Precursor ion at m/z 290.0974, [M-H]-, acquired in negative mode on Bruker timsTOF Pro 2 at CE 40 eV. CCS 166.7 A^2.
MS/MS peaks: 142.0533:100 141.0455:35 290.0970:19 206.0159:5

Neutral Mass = 291.1041
Precursor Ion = C14H16N3O2S-
Fragments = 206.0159 C9H6N2O2S-, 142.0533 C9H6N2-, 141.0455 C9H5N2-
Formula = C14H17N3O2S
Rdbe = 8
Groups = sulfonamide, benzene ring, pyridine, piperidine
Smiles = O=S(=O)(Nc1cnc2ccccc2c1)N1CCCCC1
Name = N-(quinolin-3-yl)piperidine-1-sulfonamide
